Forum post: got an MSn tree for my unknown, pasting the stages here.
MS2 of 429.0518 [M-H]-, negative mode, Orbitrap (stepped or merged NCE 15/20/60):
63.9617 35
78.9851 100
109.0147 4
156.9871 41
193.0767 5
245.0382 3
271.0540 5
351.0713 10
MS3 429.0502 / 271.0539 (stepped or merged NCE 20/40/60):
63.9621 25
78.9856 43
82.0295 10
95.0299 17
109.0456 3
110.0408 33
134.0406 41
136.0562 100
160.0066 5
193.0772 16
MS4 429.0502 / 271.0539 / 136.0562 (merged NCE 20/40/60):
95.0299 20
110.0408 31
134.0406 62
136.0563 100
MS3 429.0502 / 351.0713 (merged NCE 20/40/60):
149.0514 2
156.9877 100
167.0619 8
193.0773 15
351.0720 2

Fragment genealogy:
C18H19ClFN2O3S2-, minus CH2O2S gives C17H17ClFN2OS-
formula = C18H20ClFN2O3S2
smiles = CS(=O)(=O)N(CC(=O)NCCSCc1cccc(Cl)c1)c1ccc(F)cc1
